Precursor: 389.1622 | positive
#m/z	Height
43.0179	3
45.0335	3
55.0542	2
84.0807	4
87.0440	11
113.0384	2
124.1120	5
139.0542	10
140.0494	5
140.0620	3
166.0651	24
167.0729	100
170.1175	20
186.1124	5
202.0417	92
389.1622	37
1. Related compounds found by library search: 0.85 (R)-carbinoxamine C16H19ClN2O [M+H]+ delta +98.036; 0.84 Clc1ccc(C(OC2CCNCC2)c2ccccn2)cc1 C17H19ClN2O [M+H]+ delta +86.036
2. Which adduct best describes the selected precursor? [M+H]+
3. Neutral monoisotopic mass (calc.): 388.1554
4. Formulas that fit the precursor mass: C16H30F2O4S2 (-1.1 ppm), C21H25ClN2O3 (-1.2 ppm), C18H26ClFN2O4 (-4.1 ppm), C20H22F2N4S (+4.1 ppm); 55 CHNOPSFCl formulas within 5 ppm
5. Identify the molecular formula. C21H25ClN2O3
6. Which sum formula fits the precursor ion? C21H26ClN2O3+
7. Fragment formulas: 202.0417 C12H9ClN+; 186.1124 C9H16NO3+; 170.1175 C9H16NO2+; 167.0729 C12H9N+; 166.0651 C12H8N+; 124.1120 C8H14N+; 87.0440 C4H7O2+; 84.0807 C5H10N+
8. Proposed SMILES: O=C(O)CCCN1CCC(OC(c2ccc(Cl)cc2)c2ccccn2)CC1
9. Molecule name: Bepotastine
10. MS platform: Orbitrap ID-X, MSn scans merged into one pseudo-MS2
11. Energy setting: stepped or merged NCE 15/20/30/40/60
